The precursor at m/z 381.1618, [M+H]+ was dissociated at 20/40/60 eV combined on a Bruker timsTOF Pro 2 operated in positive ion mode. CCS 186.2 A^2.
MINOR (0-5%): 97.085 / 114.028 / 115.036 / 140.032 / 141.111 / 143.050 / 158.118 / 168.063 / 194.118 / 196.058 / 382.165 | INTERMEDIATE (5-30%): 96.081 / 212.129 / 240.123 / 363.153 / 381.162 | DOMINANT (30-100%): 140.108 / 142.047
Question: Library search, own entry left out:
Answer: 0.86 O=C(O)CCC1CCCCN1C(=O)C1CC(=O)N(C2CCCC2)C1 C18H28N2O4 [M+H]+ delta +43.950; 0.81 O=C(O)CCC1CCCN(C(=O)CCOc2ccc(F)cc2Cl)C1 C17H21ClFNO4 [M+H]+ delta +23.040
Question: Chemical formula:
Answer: C19H22F2N2O4
Question: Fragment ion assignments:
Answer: 363.153 C19H21F2N2O3+, 240.123 C12H18NO4+, 142.047 C7H6F2N+, 140.108 C8H14NO+, 96.081 C6H10N+
Question: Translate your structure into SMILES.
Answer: N1(c2cc(F)cc(F)c2)CC(C(=O)N2CCCC(CCC(=O)O)C2)CC1=O
